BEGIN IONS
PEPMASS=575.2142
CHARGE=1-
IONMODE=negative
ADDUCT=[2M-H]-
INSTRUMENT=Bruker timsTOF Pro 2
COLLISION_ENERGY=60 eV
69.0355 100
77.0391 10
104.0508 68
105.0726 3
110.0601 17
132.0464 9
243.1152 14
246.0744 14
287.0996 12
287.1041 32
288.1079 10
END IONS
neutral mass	288.1110
formula	C15H16N2O4
fragments	287.1041 C15H15N2O4-; 243.1152 C14H15N2O2-; 132.0464 C8H6NO-; 110.0601 C6H8NO-; 104.0508 C7H6N-; 77.0391 C6H5-
smiles	c1ccc(C(=O)O)cc1CNC(=O)Cc1c(C)noc1C
name	3-{[2-(3,5-dimethyl-1,2-oxazol-4-yl)acetamido]methyl}benzoic acid
